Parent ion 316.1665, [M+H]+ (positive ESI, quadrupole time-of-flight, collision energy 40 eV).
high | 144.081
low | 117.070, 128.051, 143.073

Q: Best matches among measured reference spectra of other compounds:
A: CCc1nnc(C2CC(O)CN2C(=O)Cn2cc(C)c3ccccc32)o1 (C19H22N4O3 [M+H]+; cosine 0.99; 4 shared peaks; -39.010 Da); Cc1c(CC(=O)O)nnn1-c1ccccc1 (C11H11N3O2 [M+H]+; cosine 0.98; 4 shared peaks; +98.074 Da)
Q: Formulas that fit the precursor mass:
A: C10H21N9OS (+0.8 ppm), C14H28ClF2NS (-2.2 ppm), C17H21N3O3 (+3.0 ppm), C9H26ClN7OS (-5.0 ppm), C12H22ClN7O (+5.7 ppm); 34 CHNOPSFCl formulas within 10 ppm
Q: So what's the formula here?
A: C17H21N3O3
Q: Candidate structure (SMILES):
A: COC1CC(C(N)=O)N(C(=O)Cn2c(C)cc3ccccc32)C1
